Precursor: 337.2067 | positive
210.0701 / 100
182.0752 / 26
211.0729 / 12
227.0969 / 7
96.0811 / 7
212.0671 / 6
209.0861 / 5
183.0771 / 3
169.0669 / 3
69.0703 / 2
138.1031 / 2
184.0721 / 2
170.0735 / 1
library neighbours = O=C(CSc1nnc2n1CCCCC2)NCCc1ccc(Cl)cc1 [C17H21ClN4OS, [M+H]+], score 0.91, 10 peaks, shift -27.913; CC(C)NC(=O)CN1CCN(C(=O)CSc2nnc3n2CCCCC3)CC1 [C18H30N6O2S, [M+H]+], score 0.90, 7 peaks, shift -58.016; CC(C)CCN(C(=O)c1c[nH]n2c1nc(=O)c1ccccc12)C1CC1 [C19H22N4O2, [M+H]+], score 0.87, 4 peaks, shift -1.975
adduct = [M+H]+
candidate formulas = C14H29FN4O2S (-0.3 ppm), C17H28N4OS (+3.1 ppm), C15H30FN2O3P (+4.8 ppm); 24 CHNOPSFCl formulas within 10 ppm
formula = C17H28N4OS
precursor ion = C17H29N4OS+
smiles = O=C(CSc1nnc2n1CCCCC2)NC1CCCCCCC1
instrument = Bruker timsTOF Pro 2
collision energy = 40 eV
ccs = 190.7
